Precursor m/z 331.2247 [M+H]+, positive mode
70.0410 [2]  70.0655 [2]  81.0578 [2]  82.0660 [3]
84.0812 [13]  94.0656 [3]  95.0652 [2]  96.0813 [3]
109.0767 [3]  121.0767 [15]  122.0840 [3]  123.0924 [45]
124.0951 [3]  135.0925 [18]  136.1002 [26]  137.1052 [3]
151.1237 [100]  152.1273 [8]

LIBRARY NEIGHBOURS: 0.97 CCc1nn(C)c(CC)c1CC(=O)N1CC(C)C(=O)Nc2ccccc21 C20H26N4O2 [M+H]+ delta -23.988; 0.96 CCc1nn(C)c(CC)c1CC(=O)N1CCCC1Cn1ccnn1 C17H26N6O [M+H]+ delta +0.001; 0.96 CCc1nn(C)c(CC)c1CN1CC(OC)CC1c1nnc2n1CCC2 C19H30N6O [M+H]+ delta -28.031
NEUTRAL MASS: 330.2168
FORMULA: C17H26N6O
PRECURSOR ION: C17H27N6O+
FRAGMENTS: 151.1237 C9H15N2+, 136.1002 C8H12N2+, 123.0924 C7H11N2+
DIAGNOSTIC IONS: 84.0812 = tetrahydropyridinium (piperidine type)
SMILES: CCc1nn(C)c(CC)c1CC(=O)N1CCCCC1c1nc[nH]n1
NAME: 2-(3,5-diethyl-1-methyl-1H-pyrazol-4-yl)-1-[2-(1H-1,2,4-triazol-3-yl)piperidin-1-yl]ethan-1-one
INSTRUMENT: Bruker timsTOF Pro 2
COLLISION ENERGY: 60 eV
CCS: 183.1
